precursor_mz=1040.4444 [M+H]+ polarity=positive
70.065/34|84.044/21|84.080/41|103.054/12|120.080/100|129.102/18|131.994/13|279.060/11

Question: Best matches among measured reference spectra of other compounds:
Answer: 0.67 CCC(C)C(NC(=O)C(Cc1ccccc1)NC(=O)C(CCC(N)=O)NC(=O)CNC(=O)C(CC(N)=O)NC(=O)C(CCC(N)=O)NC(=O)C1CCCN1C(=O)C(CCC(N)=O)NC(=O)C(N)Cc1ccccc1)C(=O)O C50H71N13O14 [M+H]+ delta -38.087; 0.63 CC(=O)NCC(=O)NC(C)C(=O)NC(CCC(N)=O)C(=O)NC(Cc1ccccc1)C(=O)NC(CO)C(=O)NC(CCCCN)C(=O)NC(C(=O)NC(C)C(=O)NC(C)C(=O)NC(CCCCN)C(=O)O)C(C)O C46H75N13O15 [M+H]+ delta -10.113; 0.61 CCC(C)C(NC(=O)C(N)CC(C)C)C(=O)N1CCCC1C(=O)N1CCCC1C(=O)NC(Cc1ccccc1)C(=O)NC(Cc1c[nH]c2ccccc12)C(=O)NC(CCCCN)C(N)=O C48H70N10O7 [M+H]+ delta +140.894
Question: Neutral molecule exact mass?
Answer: 1039.4368
Question: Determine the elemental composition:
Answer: C46H65N13O11S2
Question: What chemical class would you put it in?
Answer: Organic acids and derivatives > Carboxylic acids and derivatives > Amino acids, peptides, and analogues
Question: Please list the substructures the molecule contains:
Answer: amide; lactam; primary amine; benzene ring; pyrrolidine
Question: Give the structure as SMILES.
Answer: NCCCCC(NC(=O)C1CCCN1C(=O)C1CSSCC(N)C(=O)NC(Cc2ccccc2)C(=O)NC(Cc2ccccc2)C(=O)NC(CCC(N)=O)C(=O)NC(CC(N)=O)C(=O)N1)C(=O)NCC(N)=O
Question: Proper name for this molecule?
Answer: Felypressin
Question: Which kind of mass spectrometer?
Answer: Orbitrap ID-X
Question: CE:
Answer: NCE 60
